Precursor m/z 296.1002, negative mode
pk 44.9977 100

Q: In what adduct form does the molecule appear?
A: [M+HCOO]-
Q: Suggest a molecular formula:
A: C10H13N5O3
Q: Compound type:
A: Purine 2-deoxyribonucleosides
Q: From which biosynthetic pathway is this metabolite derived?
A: Carbohydrates > Nucleosides
Q: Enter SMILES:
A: Nc1ncnc2c1ncn2C1CC(O)C(CO)O1
Q: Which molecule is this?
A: 2'-deoxyadenosine
Q: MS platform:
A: Orbitrap ID-X
Q: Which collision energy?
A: NCE 60
